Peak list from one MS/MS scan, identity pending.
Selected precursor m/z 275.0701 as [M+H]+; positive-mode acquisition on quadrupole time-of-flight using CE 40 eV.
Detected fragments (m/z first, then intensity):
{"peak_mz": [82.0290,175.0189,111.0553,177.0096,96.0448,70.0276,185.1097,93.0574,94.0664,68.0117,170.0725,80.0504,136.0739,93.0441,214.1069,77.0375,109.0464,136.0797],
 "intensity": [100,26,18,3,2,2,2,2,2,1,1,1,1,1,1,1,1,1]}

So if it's [M+H]+, the molecule itself is 275.0701 - 1.0073 = 274.0628 Da.
47 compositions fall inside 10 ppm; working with C10H14N2O5S (+1.8 ppm; RDBE 5).
Given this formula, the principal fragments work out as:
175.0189 C5H7N2O3S+, loss of C5H8O2
82.0290 C4H4NO+, loss of C6H11NO4S
The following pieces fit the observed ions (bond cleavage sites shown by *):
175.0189 *CN(*)S(=O)(=O)Cc1ccon1
82.0290 *Cc1ccon1
Annotation: O=C(O)CN(C1CCC1)S(=O)(=O)Cc1ccon1, C10H14N2O5S
